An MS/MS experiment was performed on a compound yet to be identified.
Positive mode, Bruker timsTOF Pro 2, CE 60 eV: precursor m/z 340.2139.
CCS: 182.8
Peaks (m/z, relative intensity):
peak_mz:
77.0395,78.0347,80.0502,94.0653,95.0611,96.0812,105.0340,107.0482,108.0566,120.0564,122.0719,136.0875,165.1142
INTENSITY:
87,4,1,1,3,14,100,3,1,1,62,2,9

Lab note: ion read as [M+H]+, so M = 340.2139 - 1.0073 = 339.2066 Da.
Mass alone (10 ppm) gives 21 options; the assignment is C19H25N5O, error +2.1 ppm, RDBE 10.
Fragments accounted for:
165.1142 C8H13N4+, loss of C11H13NO
122.0719 C6H8N3+, loss of C13H18N2O
105.0340 C7H5O+, loss of C12H21N5; benzoyl
96.0812 C6H10N+, loss of C13H16N4O
77.0395 C6H5+, loss of C13H21N5O; phenyl
Bond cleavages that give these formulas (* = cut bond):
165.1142 *CN1CCC(c2nnc[nH]2)CC1
105.0340 *C(=O)c1ccccc1
96.0812 *CN1CCC(*)CC1
77.0395 *c1ccccc1
Confirmed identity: 1-[(1-benzoylpyrrolidin-3-yl)methyl]-4-(4H-1,2,4-triazol-3-yl)piperidine, C19H25N5O, O=C(c1ccccc1)N1CCC(CN2CCC(c3nnc[nH]3)CC2)C1
